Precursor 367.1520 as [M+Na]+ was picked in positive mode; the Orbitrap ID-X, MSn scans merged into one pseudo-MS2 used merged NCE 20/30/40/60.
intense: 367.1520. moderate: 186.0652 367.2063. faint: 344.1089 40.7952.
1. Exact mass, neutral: 344.1624
2. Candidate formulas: C11H26FN4O5P (+0.9 ppm), C20H24O5 (+1.2 ppm), C11H18F2N10O (-1.5 ppm); 26 CHNOPSFCl formulas within 5 ppm
3. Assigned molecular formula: C20H24O5
